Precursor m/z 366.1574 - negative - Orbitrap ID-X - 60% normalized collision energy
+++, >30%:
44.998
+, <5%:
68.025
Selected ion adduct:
[M+HCOO]-
Formula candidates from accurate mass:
C18H19N5O (+0.7 ppm), C18H27NS2 (+2.2 ppm), C16H24N3O2P (-4.4 ppm), C13H19F4N5 (+4.8 ppm); 14 CHNOPSFCl formulas within 5 ppm
What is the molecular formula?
C18H19N5O
Q: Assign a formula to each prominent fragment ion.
68.025 C2H2N3-
Functional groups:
urea, benzene ring
2D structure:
O=C(NCCn1nccn1)NC(c1ccccc1)c1ccccc1
